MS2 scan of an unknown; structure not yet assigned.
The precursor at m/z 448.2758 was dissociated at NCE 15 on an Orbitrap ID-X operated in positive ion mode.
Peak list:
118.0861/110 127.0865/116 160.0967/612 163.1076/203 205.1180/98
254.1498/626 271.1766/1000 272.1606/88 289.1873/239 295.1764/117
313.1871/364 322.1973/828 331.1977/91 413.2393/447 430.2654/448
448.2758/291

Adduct [M+H]+ -> M = 448.2758 - 1.0073 = 447.2685 Da
There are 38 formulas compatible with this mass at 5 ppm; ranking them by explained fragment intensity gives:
C20H38FN5O3S +1.3 ppm, 90%
C19H37N5O7 -1.7 ppm, 90%
C20H33N9O3 -4.7 ppm, 90%
C21H42N3O3PS +0.2 ppm, 65%
On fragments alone C19H37N5O7 and C20H33N9O3 are a draw. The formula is C19H37N5O7 (-1.7 ppm, RDBE 4).
Key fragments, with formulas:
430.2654 C19H36N5O6+, loss of water (H2O)
322.1973 C13H28N3O6+, loss of C6H10N2O
271.1766 C12H23N4O3+, loss of C7H15NO4
254.1498 C12H20N3O3+, loss of C7H18N2O4
160.0967 C7H14NO3+, loss of C12H24N4O4
NP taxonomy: Carbohydrates; Polyols; Amino cyclitols
Conclusion: sisomicin, C19H37N5O7, CNC1C(O)C(OC2C(N)CC(N)C(OC3OC(CN)=CCC3N)C2O)OCC1(C)O.
